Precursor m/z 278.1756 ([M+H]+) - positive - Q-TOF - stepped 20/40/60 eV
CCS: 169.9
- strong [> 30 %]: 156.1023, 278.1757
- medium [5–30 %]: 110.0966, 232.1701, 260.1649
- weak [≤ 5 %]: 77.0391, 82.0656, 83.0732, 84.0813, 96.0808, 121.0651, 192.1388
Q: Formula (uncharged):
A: C16H23NO3
Q: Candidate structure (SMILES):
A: CCc1cccc(OCCN2CCCC(C(=O)O)C2)c1
